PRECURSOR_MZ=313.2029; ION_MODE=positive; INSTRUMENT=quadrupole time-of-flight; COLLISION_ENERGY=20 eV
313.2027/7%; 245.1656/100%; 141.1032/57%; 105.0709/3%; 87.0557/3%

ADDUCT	[M+H]+
FORMULA	C18H24N4O
NAME	1-(cyclopropylmethyl)-3-[2-(1H-imidazol-1-yl)ethyl]-1-(1-phenylethyl)urea
SMILES	CC(c1ccccc1)N(CC1CC1)C(=O)NCCn1ccnc1
